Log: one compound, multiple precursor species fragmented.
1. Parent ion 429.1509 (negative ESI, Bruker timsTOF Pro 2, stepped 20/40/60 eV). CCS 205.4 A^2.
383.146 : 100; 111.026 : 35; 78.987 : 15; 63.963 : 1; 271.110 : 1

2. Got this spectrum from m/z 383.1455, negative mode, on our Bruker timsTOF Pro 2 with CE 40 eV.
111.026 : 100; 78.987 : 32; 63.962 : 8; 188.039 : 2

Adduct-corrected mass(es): 384.1527 from 429.1509 as [M+HCOO]-, 384.1528 from 383.1455 as [M-H]-.
Q: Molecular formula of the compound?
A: C18H25FN2O4S
Q: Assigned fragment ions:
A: from the [M-H]- precursor, 111.026 C6H4FO-; 78.987 CH3O2S-; 63.962 O2S-
Q: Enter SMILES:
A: CS(=O)(=O)CC1(CNC(=O)N2CCC(Oc3ccc(F)cc3)CC2)CC1
